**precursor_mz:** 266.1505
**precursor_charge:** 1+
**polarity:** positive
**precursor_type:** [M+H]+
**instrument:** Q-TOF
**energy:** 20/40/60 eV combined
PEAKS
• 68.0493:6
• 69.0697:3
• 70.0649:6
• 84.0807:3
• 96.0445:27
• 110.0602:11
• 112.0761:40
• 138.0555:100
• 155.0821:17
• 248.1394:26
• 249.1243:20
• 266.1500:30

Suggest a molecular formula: C13H19N3O3
Report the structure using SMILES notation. n1c(CC)oc(C)c1C(=O)NC1CCC(=O)NC1C
